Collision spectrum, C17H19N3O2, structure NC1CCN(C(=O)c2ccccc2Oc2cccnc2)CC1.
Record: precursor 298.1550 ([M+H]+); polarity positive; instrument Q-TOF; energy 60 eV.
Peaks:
78.034 7 C5H4N+
115.054 100
141.057 10 C10H7N+
142.065 29 C10H8N+
170.061 48 C11H8NO+
171.045 24 C11H7O2+
198.056 45 C12H8NO2+
Collision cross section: 171.1
